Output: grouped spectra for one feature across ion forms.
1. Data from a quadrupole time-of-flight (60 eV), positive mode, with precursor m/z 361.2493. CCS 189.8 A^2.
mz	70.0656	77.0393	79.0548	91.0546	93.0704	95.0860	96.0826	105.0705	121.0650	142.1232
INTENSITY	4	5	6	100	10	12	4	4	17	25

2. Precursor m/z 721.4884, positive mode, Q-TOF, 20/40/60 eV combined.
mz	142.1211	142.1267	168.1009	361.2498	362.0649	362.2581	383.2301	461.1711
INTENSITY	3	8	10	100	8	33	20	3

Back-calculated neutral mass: 360.2420 from 361.2493 as [M+H]+; 360.2406 from 721.4884 as [2M+H]+.
formula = C21H32N2O3
fragments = from the [M+H]+ precursor, 142.1232 C8H16NO+, 121.0650 C8H9O+, 95.0860 C7H11+, 93.0704 C7H9+, 91.0546 C7H7+
smiles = COc1ccccc1CC(NC(=O)N1CCC(C2CCOC2)C1)C(C)C
